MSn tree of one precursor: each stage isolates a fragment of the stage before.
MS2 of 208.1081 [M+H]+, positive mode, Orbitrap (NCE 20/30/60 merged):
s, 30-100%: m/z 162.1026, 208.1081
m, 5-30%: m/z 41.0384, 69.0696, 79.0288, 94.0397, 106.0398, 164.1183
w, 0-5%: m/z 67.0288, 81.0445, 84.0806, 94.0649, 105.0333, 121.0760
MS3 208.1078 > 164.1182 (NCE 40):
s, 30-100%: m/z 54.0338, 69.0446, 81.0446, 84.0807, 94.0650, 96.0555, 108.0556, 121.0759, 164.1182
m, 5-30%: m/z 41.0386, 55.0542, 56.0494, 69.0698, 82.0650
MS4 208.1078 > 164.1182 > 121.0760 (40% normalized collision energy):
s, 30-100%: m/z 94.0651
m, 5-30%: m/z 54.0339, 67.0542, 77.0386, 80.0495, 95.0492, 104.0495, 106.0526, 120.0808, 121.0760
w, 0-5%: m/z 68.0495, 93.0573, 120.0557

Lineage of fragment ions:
C10H14N3O2+ -(CO2)-> C9H14N3+ -(C2H5N)-> C7H9N2+
Molecular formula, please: C10H13N3O2. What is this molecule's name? 2-(piperidin-1-yl)pyrimidine-4-carboxylic acid. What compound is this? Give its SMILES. O=C(O)c1ccnc(N2CCCCC2)n1.
